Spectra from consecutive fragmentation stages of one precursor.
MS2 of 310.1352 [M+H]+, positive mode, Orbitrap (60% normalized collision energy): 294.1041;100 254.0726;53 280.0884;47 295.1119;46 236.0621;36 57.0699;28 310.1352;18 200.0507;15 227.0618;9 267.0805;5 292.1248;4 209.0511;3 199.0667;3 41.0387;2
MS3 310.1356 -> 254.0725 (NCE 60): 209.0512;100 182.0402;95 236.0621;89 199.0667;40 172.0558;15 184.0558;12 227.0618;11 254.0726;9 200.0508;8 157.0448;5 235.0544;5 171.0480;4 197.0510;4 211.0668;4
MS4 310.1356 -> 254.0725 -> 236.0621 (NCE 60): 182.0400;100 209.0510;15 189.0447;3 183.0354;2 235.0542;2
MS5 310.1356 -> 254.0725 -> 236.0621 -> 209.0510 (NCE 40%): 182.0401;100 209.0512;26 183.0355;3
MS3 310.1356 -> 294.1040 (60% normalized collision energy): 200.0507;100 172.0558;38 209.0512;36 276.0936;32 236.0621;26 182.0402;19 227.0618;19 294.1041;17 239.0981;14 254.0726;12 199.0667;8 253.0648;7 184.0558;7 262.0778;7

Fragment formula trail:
C18H17FN3O+ -(C4H8)-> C14H9FN3O+ -(H2O)-> C14H7FN3+ -(CHN)-> C13H6FN2+
C18H17FN3O+ -(CH4)-> C17H13FN3O+
{"formula": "C18H16FN3O", "class": "Isoquinolines and derivatives / Isoquinolones and derivatives", "smiles": "CC(C)(C)c1nc2c3cc[nH]c(=O)c3c3cc(F)ccc3c2[nH]1", "name": "Pyridone 6"}
